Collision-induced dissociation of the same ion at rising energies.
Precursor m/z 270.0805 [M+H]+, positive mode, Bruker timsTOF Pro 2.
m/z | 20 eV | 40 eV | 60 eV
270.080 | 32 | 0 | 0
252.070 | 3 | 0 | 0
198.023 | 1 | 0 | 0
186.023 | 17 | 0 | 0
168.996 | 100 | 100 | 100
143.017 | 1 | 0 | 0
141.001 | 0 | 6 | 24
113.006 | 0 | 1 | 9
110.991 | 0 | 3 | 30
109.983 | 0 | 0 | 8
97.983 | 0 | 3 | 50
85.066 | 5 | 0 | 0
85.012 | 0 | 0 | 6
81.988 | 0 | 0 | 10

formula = C12H15NO4S
smiles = COC(=O)c1ccc(C(=O)NCC2CCCO2)s1
